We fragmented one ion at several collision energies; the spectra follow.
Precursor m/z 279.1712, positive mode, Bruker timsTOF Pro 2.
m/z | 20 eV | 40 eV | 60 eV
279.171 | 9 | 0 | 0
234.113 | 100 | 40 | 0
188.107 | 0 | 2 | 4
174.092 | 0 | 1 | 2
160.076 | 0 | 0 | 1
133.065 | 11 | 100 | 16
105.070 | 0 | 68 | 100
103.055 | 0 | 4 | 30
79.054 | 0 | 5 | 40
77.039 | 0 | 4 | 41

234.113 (C13H16NO3+) rules the low-energy spectrum, and 105.070 (C8H9+) rules the high-energy one.
ADDUCT	[M+H]+
FRAGMENTS	234.113 C13H16NO3+, 133.065 C9H9O+, 105.070 C8H9+, 103.055 C8H7+, 77.039 C6H5+
FORMULA	C15H22N2O3
SMILES	Cc1ccc(C)c(C(=O)N(CCN(C)C)CC(=O)O)c1
NAME	2-{N-[2-(dimethylamino)ethyl]-1-(2,5-dimethylphenyl)formamido}acetic acid
